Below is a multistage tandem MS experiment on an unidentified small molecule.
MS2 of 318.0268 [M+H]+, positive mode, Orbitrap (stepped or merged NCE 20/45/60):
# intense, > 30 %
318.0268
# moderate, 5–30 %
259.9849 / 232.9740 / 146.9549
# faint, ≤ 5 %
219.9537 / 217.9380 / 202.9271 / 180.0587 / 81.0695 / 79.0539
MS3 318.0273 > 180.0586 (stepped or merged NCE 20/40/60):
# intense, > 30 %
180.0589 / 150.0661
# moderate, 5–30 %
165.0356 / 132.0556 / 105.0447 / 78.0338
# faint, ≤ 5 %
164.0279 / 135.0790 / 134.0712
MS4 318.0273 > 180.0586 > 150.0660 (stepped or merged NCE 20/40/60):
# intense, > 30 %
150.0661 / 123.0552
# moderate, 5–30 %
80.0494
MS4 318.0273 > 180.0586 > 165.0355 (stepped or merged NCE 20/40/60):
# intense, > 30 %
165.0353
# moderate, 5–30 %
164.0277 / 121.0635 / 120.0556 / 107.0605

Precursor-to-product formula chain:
C11H17BrN3OS+ -(C3H7BrO)-> C8H10N3S+ -(CH3)-> C7H7N3S+
Formula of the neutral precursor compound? C11H16BrN3OS. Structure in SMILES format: N1(c2nc(SC)ncc2Br)CC(C)OC(C)C1.
